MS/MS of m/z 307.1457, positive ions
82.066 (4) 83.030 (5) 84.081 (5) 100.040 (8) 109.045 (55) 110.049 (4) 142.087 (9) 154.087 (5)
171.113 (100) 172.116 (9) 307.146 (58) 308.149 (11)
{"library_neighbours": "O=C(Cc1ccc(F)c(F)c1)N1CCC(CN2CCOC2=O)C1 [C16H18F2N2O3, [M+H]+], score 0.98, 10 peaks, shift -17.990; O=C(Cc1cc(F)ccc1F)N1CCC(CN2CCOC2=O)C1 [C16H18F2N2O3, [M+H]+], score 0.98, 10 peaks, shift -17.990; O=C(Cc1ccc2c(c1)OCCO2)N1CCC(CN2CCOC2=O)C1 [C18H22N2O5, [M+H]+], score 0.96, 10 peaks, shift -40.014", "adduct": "[M+H]+", "formula": "C16H19FN2O3", "diagnostic_ions": "109.045 = fluorobenzyl", "smiles": "O=C(Cc1ccccc1F)N1CCC(CN2CCOC2=O)C1", "instrument": "Bruker timsTOF Pro 2", "collision_energy": "20/40/60 eV combined", "ccs": "166.1"}
